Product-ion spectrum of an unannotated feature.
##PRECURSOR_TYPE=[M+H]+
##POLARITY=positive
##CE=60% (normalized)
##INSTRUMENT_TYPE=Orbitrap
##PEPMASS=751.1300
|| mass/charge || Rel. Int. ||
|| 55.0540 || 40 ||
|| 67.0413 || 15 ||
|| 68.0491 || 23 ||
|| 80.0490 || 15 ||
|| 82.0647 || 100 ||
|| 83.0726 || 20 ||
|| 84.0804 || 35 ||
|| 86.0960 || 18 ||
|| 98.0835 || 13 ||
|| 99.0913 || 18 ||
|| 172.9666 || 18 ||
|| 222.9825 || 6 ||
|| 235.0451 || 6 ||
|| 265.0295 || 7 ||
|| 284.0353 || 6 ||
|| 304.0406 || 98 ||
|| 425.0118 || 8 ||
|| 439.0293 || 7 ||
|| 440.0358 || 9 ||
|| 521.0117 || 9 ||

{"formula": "C33H31Cl2F3N6O3S2", "name": "CB1-IN-1", "smiles": "O=C(NN1CCCCC1)c1nn(-c2ccc(Cl)cc2Cl)c(-c2ccc(C#Cc3ccc(C(F)(F)F)cc3)s2)c1CNS(=O)(=O)N1CCCC1"}
